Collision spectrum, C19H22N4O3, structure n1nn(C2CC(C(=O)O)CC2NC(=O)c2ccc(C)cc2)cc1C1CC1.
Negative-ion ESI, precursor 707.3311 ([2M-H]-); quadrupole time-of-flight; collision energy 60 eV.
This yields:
#1 353.161 [100]
#2 335.153 [3]
#3 253.167 [2]
#4 244.098 [16]
#5 244.089 [2]
#6 215.119 [10]
#7 200.108 [2]
#8 186.092 [2]
#9 134.061 [56]
#10 108.057 [13]
